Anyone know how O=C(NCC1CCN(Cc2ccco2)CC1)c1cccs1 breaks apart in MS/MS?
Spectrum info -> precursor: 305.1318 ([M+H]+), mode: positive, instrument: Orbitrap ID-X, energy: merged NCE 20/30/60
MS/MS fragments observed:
53.0383  13% C4H5+
81.0331  100% C5H5O+
96.0803  3% C6H10N+
110.9895  4% C5H3OS+
223.0899  8% C11H15N2OS+
305.1321  54% C16H21N2O2S+
